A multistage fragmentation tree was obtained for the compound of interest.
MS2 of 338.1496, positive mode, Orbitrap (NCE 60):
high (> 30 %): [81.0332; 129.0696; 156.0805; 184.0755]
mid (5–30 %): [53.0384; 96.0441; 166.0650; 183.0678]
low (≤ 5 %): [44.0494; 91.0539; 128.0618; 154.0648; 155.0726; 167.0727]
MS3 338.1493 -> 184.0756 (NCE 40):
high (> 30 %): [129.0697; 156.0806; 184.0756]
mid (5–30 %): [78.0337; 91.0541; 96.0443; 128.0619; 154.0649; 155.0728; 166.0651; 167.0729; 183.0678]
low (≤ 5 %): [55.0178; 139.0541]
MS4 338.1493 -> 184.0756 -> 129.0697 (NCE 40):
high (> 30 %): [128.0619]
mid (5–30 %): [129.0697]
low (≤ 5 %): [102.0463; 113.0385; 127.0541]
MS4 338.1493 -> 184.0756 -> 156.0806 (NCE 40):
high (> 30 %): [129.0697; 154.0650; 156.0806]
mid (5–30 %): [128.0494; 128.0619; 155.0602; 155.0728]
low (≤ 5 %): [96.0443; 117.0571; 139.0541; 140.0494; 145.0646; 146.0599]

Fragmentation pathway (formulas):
C19H20N3O3+ -(C7H10N2O2)-> C12H10NO+ -(C2HNO)-> C10H9+
C19H20N3O3+ -(C7H10N2O2)-> C12H10NO+ -(CO)-> C11H10N+
adduct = [M+H]+
formula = C19H19N3O3
smiles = CN(Cc1cccnc1Oc1ccccc1)C(=O)NCc1ccco1
name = 3-[(FURAN-2-YL)METHYL]-1-METHYL-1-[(2-PHENOXYPYRIDIN-3-YL)METHYL]UREA
